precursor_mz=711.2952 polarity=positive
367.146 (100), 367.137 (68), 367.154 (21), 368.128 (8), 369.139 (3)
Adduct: [2M+Na]+
Formula: C15H20N8S
Precursor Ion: C30H40N16NaS2+
Smiles: CCc1nnc2ccc(N3CCCN(c4nc(C)ns4)CC3)nn12
Instrument: Bruker timsTOF Pro 2
Collision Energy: 40 eV
Ccs: 259.9
